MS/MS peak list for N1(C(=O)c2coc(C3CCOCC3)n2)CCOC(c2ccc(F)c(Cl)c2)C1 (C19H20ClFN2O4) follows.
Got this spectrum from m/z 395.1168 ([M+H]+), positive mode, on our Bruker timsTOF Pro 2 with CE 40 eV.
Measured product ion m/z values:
abundant: 180.066 [C9H10NO3+]; 198.048 [C10H10ClFN+]; 223.108 [C11H15N2O3+]
less abundant: 150.055 [C8H8NO2+]; 152.071 [C8H10NO2+]; 162.061; 163.079 [C10H10FN+]; 134.057
CCS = 198.0
